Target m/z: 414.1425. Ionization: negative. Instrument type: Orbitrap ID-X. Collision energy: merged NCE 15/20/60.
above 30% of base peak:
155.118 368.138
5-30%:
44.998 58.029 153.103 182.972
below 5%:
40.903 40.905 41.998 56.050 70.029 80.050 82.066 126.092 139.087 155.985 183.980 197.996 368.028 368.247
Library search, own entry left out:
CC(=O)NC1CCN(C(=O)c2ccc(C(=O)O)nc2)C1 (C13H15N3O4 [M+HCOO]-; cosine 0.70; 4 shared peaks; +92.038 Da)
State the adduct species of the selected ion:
[M+HCOO]-
Possible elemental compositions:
C18H25ClFN3S (+0.3 ppm), C13H22F3N5O2S (-0.9 ppm), C12H25Cl2N7O2 (-1.0 ppm), C17H24ClN3O4 (-3.4 ppm); 35 CHNOPSFCl formulas within 5 ppm
Neutral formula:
C17H24ClN3O4
Losses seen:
CH2O2 (formic acid from the adduct) to 368.138
Can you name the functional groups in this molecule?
amide; methoxy; urea; benzene ring; piperidine; aryl chloride
Best-matching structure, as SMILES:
COc1cc(NC(=O)N2CCCC(CNC(C)=O)C2)c(OC)cc1Cl
